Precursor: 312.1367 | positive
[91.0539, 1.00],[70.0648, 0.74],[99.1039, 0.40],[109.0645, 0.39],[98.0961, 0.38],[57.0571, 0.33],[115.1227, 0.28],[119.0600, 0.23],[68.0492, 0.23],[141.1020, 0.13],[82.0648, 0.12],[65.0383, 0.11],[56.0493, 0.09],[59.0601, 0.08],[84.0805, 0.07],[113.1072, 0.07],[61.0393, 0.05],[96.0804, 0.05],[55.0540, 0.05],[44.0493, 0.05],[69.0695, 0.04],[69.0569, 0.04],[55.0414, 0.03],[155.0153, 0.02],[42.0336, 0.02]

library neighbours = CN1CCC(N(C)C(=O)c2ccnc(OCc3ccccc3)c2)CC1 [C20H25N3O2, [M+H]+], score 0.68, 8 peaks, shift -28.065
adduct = [M+H]+
neutral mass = 311.1304
formula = C14H21N3O3S
fragments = 99.1039 C6H13N+, 91.0539 C7H7+, 70.0648 C4H8N+
class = Benzenoids > Benzene and substituted derivatives > Benzenesulfonamides
smiles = Cc1ccc(S(=O)(=O)NC(=O)NN2CCCCCC2)cc1
name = tolazamide
instrument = Orbitrap ID-X
collision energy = 60% (normalized)
